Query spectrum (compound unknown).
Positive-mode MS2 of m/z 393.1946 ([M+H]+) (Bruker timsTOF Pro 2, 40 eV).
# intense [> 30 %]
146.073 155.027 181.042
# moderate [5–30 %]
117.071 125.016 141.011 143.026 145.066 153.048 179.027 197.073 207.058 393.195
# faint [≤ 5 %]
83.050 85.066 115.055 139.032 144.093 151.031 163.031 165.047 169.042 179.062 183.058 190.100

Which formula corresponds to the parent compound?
C21H29ClN2O3
Give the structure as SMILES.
O=C(NC1CCN(Cc2cc(Cl)ccc2OCC2CCCO2)CC1)C1CC1
Name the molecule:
N-[1-({5-chloro-2-[(oxolan-2-yl)methoxy]phenyl}methyl)piperidin-4-yl]cyclopropanecarboxamide
